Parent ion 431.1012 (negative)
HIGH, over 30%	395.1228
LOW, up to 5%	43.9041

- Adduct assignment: [M+Cl]-
- Formula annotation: C19H22F2N2O3S
- Proposed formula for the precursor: C19H22ClF2N2O3S-
- Assign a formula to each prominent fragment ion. 395.1228 C19H21F2N2O3S-
- Write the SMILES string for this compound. CC(CNS(=O)(=O)C(C)C)c1ccc(NC(=O)c2cc(F)cc(F)c2)cc1
- Instrument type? Orbitrap ID-X
- Energy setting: 15% (normalized)
